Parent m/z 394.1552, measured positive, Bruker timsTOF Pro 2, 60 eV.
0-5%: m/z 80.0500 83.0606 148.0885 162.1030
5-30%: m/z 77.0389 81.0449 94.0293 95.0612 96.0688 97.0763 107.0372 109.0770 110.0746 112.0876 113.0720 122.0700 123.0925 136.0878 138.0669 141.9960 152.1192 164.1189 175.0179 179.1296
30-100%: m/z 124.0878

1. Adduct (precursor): [M+H]+
2. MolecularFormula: C17H23N5O4S
3. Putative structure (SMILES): CCOc1ccc(S(=O)(=O)NC2CCCN(c3cc(C)nn3C)C2=O)cn1
4. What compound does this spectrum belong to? N-[1-(1,3-dimethyl-1H-pyrazol-5-yl)-2-oxopiperidin-3-yl]-6-ethoxypyridine-3-sulfonamide
